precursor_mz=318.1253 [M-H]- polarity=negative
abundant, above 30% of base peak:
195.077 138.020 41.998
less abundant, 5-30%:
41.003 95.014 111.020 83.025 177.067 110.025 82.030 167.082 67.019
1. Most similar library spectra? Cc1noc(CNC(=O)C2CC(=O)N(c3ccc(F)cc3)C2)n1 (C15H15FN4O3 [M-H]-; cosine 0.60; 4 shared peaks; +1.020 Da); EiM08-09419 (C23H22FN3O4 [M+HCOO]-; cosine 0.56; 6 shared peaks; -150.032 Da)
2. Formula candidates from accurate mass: C13H23Cl2N5 (-1.5 ppm), C16H18FN3O3 (-2.0 ppm), C11H18F5N3O2 (+2.1 ppm), C14H18ClN7 (+4.2 ppm); 23 CHNOPSFCl formulas within 5 ppm
3. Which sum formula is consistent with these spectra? C16H18FN3O3
4. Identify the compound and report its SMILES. O=C(NCC(=O)N1CCC1)C1CC(=O)N(c2ccc(F)cc2)C1
5. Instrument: Orbitrap ID-X, MSn scans merged into one pseudo-MS2
6. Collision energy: NCE 15/20/40/60 merged
